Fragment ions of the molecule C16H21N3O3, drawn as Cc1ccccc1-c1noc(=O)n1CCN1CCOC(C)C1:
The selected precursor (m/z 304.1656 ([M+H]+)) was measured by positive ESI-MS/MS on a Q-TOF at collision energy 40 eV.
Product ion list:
LARGE: 128.108 [C7H14NO+]
MEDIUM: 116.050 98.097 [C6H12N+] 84.081 [C5H10N+] 70.065 [C4H8N+] 126.092 [C7H12NO+] 82.065 [C5H8N+]
SMALL: 91.054 [C7H7+] 113.084 [C6H11NO+] 118.065 115.087 120.081 100.076 [C5H10NO+] 86.060 [C4H8NO+] 161.108 [C10H13N2+] 98.060 [C5H8NO+] 110.096 [C7H12N+] 202.134 [C12H16N3+] 100.112 [C6H14N+] 159.092 [C10H11N2+]
CCS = 171.9
